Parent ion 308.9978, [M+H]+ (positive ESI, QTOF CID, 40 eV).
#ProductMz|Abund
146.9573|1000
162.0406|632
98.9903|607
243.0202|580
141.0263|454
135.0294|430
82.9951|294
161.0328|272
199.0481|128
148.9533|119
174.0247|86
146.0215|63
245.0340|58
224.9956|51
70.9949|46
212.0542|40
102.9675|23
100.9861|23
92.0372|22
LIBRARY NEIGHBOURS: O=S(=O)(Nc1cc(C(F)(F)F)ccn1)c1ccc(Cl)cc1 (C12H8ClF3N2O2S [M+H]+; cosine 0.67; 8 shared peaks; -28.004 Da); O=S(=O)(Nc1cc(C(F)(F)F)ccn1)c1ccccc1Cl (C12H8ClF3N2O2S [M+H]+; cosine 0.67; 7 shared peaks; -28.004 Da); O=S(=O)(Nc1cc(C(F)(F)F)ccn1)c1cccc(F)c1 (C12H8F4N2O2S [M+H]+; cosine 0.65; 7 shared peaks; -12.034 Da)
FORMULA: C10H7F3N2O2S2
SMILES: O=S(=O)(Nc1cc(C(F)(F)F)ccn1)c1cccs1
